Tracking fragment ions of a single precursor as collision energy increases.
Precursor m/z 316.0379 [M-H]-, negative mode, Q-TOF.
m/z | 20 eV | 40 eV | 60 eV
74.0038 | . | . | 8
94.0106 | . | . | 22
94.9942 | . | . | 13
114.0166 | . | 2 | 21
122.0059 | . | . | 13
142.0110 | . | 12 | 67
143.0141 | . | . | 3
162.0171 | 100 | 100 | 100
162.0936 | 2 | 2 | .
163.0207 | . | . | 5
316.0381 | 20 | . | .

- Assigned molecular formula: C12H10F3N3O2S
- Annotated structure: n1c(Cn2cccc(C(F)(F)F)c2=O)csc1NC(C)=O
- Title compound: N-(4-{[2-oxo-3-(trifluoromethyl)-1,2-dihydropyridin-1-yl]methyl}-1,3-thiazol-2-yl)acetamide
